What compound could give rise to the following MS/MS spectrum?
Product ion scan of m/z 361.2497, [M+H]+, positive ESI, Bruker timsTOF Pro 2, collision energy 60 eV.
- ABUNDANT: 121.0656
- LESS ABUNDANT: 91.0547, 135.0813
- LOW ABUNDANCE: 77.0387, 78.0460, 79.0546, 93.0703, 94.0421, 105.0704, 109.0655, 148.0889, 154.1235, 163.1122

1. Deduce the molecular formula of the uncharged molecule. C21H32N2O3
2. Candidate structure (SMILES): COc1ccc(C(NC(=O)CN2CCOC3(CCCC3)C2)C(C)C)cc1
